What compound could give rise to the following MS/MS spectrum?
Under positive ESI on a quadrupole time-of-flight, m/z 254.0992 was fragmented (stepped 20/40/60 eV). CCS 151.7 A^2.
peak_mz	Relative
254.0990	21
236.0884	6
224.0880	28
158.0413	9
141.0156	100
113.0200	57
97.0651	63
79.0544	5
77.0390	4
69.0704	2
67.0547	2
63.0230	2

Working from [M+H-H2O]+: M = 254.0992 + 17.0033 = 271.1025 Da.
Taking C13H15F2NO3 from the 22 candidates at 10 ppm (+1.8 ppm error, RDBE 6).
With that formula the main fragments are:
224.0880 C12H12F2NO+, loss of formaldehyde (CH2O)
158.0413 C7H6F2NO+, loss of C6H8O
141.0156 C7H3F2O+, loss of C6H11NO
113.0200 C6H3F2+, loss of C7H11NO2
97.0651 C6H9O+, loss of C7H5F2NO
Fragment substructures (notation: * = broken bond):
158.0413 *NC(=O)c1cc(F)ccc1F
141.0156 *C(=O)c1cc(F)ccc1F
113.0200 *c1cc(F)ccc1F
97.0651 *CC1(*)CCOCC1
What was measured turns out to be c1cc(F)cc(C(=O)NCC2(O)CCOCC2)c1F, i.e. C13H15F2NO3.
